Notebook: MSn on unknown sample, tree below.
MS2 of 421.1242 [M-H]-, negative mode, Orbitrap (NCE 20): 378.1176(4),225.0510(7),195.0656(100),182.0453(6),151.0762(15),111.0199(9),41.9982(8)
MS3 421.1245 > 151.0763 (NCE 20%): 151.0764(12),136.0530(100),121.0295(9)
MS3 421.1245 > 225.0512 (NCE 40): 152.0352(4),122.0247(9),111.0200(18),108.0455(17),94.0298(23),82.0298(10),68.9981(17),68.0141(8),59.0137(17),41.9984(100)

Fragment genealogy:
C19H21N2O9- -(C10H10N2O7)-> C9H11O2-
C19H21N2O9- -(C10H12O4)-> C9H9N2O5-
Q: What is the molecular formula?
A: C19H22N2O9
Q: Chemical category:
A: Pyrimidine nucleosides
Q: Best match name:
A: kipukasin D
Q: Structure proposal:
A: COc1cc(C)c(C(=O)OC2C(CO)OC(n3ccc(=O)[nH]c3=O)C2O)c(OC)c1
Q: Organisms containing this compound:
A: Aspergillus versicolor
